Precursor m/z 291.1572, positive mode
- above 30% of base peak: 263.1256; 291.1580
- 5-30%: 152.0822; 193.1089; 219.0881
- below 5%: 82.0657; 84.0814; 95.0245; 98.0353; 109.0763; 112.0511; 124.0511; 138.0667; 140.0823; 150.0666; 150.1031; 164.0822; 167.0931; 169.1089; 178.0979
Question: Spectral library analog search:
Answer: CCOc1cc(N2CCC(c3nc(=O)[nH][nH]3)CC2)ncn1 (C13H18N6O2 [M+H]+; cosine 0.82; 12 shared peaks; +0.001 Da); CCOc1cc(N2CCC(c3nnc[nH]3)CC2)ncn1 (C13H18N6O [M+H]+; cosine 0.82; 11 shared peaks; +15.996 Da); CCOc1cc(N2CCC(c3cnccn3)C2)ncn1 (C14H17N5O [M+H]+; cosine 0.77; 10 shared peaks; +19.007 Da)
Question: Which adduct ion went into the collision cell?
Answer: [M+H]+
Question: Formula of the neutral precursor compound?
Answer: C13H18N6O2
Question: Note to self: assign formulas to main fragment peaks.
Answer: 263.1256 C11H15N6O2+; 152.0822 C7H10N3O+; 140.0823 C6H10N3O+
Question: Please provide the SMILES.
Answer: O=c1nc(C2CCCN(c3cc(OCC)ncn3)C2)[nH][nH]1
Question: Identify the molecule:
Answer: 5-[1-(6-ethoxypyrimidin-4-yl)piperidin-3-yl]-2,3-dihydro-1H-1,2,4-triazol-3-one
Question: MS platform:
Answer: Bruker timsTOF Pro 2
Question: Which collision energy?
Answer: 20/40/60 eV combined
Question: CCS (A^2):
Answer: 168.0
